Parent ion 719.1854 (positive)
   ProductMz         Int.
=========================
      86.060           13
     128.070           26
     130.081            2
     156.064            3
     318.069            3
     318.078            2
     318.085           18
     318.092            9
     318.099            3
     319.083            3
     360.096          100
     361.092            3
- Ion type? [2M+H]+
- Mass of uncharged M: 359.0893
- Based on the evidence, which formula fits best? C15H13F4N3O3
- Ion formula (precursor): C30H27F8N6O6+
- Double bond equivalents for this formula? 9
- Structure, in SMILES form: CC(=O)N1CC(O)CC1c1nc(-c2cc(F)ccc2C(F)(F)F)no1
- Which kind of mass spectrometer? Bruker timsTOF Pro 2
- CE: 40 eV
- CCS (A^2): 246.6
